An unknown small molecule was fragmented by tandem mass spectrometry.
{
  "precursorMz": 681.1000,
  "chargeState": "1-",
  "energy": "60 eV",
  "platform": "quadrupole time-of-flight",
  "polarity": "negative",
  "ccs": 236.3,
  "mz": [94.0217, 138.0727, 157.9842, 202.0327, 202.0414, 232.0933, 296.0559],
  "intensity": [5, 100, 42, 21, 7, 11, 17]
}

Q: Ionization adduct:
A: [2M-H]-
Q: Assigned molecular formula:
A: C15H13F2NO4S
Q: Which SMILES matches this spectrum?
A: CCN(c1cccc(F)c1)S(=O)(=O)c1ccc(F)c(C(=O)O)c1
